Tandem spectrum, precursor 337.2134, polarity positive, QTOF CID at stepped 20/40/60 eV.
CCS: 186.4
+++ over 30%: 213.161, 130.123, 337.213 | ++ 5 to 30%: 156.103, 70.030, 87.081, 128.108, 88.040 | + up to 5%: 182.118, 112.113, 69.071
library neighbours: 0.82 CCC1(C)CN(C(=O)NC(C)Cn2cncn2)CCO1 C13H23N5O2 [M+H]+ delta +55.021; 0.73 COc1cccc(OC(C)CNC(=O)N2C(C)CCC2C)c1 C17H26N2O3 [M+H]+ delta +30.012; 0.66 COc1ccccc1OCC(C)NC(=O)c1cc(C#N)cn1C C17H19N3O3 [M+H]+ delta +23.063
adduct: [M+H]+
formula: C18H28N2O4
precursor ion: C18H29N2O4+
fragments: 213.161 C11H21N2O2+, 156.103 C8H14NO2+, 130.123 C7H16NO+
smiles: CCC1(C)CN(C(=O)NCC(C)Oc2ccc(OC)cc2)CCO1
